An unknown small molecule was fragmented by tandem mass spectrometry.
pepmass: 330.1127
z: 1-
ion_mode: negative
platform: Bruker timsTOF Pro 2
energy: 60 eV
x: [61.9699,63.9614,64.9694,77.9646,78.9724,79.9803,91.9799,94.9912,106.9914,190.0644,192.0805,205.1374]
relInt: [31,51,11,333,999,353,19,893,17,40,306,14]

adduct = [M-H]-
formula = C13H21N3O5S
smiles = NS(=O)(=O)NCC1CCCN(C(=O)C2(C(=O)O)CC=CC2)C1
